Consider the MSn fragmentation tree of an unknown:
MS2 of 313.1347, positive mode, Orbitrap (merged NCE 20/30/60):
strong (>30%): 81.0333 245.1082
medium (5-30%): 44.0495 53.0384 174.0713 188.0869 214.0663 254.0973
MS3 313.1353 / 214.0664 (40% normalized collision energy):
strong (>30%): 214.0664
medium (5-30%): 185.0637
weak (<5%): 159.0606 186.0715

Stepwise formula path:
C18H18FN2O2+, minus C5H9NO gives C13H9FNO+
Adduct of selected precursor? [M+H]+. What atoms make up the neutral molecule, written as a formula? C18H17FN2O2. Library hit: 2-[1-(4-FLUOROPHENYL)-1H-PYRROL-2-YL]-N-[(FURAN-2-YL)METHYL]-N-METHYLACETAMIDE. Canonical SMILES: CN(Cc1ccco1)C(=O)Cc1cccn1-c1ccc(F)cc1.
